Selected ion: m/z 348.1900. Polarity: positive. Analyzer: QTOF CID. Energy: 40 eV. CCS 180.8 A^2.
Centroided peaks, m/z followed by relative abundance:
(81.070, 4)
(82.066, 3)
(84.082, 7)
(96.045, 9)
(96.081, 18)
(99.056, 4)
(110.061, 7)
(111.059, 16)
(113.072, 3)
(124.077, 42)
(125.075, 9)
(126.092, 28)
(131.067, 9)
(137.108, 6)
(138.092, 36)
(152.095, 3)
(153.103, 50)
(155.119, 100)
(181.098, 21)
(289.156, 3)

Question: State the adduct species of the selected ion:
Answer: [M+H]+
Question: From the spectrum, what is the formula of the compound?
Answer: C16H24F3N3O2
Question: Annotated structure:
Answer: CN1CC2C(CCCN2C(=O)NC(C2CCCC2)C(F)(F)F)C1=O
